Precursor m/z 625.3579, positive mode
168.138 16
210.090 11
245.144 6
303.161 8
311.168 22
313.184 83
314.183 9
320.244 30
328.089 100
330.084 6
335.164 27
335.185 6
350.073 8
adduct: [2M+H]+
formula: C15H22F2N4O
fragments: 313.184 C15H23F2N4O+, 168.138 C10H18NO+
groups: urea, pyrazole
smiles: C1(C(C)(C)C)=CCN(C(=O)Nc2cnn(CC(F)F)c2)CC1
instrument: Bruker timsTOF Pro 2
collision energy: 20/40/60 eV combined
ccs: 247.9
